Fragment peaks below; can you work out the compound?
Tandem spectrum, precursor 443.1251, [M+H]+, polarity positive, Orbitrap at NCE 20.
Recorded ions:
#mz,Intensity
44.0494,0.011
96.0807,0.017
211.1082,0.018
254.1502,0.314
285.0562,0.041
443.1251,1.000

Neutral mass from [M+H]+: 443.1251 - 1.0073 = 442.1178 Da.
Candidate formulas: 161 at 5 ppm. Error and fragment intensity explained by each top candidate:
C13H21F2N6O7P +0.2 ppm, 100%
C14H21ClF2N6O6 -0.2 ppm, 100%
C16H27ClN2O8S +0.4 ppm, 100%
C19H24Cl2N4O4 +0.8 ppm, 100%
C13H22N4O13 -1.2 ppm, 100%
Tied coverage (C19H24Cl2N4O4 / C13H22N4O13). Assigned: C19H24Cl2N4O4 | +0.8 ppm | RDBE 9
Fragment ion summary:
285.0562 C13H15Cl2N2O+, loss of C6H10N2O3
254.1502 C12H20N3O3+, loss of C7H5Cl2NO
Fragment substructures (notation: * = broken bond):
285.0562 *C1CCN(CC(=O)Nc2ccc(Cl)c(Cl)c2)CC1
254.1502 *CN1CCC(N2CC(=O)N(CCOC)C2=O)CC1
These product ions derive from COCCN1C(=O)CN(C2CCN(CC(=O)Nc3ccc(Cl)c(Cl)c3)CC2)C1=O, molecular formula C19H24Cl2N4O4.
